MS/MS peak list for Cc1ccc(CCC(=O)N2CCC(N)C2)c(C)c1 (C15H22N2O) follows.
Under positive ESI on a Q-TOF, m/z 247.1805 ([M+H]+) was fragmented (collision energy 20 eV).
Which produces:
**abundant (above 30% of base peak)** 247.181 [C15H23N2O+]	119.086 [C9H11+]	87.093 [C4H11N2+]
**less abundant (5-30%)** 133.102 [C10H13+]	70.067 [C4H8N+]
